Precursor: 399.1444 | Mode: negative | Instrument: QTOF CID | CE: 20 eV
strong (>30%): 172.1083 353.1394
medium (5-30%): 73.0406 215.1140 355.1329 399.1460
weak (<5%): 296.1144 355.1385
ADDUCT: [M+HCOO]-
NEUTRAL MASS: 354.1459
CANDIDATE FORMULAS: C9H22F4N6O2S (+0.3 ppm), C16H23ClN4O3 (+0.9 ppm), C14H24F6OS (+2.8 ppm); 73 CHNOPSFCl formulas within 10 ppm
FORMULA: C16H23ClN4O3
FRAGMENTS: 353.1394 C16H22ClN4O3-, 296.1144 C14H19ClN3O2-, 215.1140 C8H15N4O3-, 172.1083 C7H14N3O2-, 73.0406 C2H5N2O-
SMILES: CNC(=O)NCC1CN(C(=O)NCCc2cccc(Cl)c2)CCO1
